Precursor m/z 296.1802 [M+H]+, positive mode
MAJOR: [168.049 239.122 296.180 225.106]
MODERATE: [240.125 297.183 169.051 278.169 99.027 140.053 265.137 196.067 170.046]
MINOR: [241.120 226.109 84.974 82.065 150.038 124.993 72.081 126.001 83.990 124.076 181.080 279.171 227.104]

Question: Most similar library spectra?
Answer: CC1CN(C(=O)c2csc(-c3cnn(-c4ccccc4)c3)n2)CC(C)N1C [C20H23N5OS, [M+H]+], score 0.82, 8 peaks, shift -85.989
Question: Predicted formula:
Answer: C15H25N3OS
Question: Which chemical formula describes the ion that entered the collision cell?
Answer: C15H26N3OS+
Question: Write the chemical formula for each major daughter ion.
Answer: 278.169 C15H24N3S+, 239.122 C12H19N2OS+, 225.106 C11H17N2OS+, 168.049 C8H10NOS+, 140.053 C7H10NS+
Question: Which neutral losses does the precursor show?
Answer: H2O (water) to 278.169
Question: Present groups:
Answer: amide; tertiary amine; piperazine; thiazole
Question: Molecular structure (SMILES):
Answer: CC1CN(C(=O)c2csc(CC(C)C)n2)CC(C)N1C
Question: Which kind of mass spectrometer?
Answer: Bruker timsTOF Pro 2
Question: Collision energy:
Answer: 20/40/60 eV combined
Question: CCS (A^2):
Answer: 173.0
